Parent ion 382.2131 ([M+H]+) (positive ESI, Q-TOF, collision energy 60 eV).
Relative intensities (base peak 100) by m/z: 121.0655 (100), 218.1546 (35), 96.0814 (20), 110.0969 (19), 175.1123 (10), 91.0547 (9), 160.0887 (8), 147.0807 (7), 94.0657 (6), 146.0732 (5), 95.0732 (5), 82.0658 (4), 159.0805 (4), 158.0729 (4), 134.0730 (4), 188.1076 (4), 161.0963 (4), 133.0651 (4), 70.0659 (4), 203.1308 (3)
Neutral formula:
C22H27N3O3
Write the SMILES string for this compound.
COc1ccc(CC2CCN(Cc3nnc(-c4cc(C)oc4C)o3)CC2)cc1
